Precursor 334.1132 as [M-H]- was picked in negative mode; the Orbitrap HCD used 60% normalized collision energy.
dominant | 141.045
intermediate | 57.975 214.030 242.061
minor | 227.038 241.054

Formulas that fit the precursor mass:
C18H17N5S (0.0 ppm), C15H18FN5OS (-3.4 ppm), C8H23FN5O4PS (+3.7 ppm); 28 CHNOPSFCl formulas within 5 ppm
Provide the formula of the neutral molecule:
C18H17N5S
Structural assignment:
c1(-c2c[nH]c3ccccc23)nnc(SCc2cccnc2)n1CC
